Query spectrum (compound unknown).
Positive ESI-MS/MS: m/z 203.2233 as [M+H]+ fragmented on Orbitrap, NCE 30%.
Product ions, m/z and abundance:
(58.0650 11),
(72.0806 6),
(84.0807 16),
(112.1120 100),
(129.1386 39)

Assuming [M+H]+, subtracting the adduct gives 203.2233 - 1.0073 = 202.2160 Da for the neutral.
Within 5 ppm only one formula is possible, C10H26N4, with an error of +1.4 ppm and RDBE 0.
The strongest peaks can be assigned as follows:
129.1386 C7H17N2+, loss of C3H10N2
112.1120 C7H14N+, loss of C3H13N3
84.0807 C5H10N+, loss of C5H17N3
72.0806 C4H10N+, loss of C6H17N3
58.0650 C3H8N+, loss of C7H19N3
What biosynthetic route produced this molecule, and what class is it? Alkaloids / Ornithine alkaloids / Polyamines
Organisms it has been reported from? Vicia faba, Homo sapiens and others
This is spermine (C10H26N4): NCCCNCCCCNCCCN
